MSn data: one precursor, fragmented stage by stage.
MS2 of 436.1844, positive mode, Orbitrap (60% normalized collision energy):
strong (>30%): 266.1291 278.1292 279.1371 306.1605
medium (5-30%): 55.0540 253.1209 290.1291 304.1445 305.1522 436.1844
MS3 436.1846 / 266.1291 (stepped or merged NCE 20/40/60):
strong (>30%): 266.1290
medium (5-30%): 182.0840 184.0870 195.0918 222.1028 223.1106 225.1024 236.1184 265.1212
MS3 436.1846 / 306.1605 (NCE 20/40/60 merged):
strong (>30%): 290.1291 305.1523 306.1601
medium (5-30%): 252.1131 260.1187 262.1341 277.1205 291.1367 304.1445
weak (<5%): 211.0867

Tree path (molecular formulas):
C22H25F3N3O3+, minus C6H9F3O2 gives C16H16N3O+
C22H25F3N3O3+, minus C3H5F3O2 gives C19H20N3O+
Adduct: [M+H]+
Formula: C22H24F3N3O3
Smiles: C(Cn1c(C2CCOCC2)nc2ccc(-c3cc(C)c(=O)n(C)c3)cc21)OC(F)(F)F
